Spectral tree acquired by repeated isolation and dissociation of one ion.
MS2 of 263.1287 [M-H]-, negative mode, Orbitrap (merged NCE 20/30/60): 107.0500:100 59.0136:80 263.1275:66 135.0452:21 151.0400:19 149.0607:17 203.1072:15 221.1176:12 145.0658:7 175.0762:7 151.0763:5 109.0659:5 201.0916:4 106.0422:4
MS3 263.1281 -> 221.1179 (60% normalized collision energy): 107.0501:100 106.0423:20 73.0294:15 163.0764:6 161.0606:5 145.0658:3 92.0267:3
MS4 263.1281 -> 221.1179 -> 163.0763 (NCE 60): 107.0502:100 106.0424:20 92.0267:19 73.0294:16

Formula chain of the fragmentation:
C15H19O4- -(C2H2O)-> C13H17O3- -(C3H6O)-> C10H11O2-
Question: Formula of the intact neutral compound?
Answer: C15H20O4
Question: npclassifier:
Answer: Terpenoids; Meroterpenoids
Question: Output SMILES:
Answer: Cc1ccc(C(C)(O)C(=O)C=CC(C)(C)O)c(O)c1
Question: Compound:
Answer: Ligustiphenol
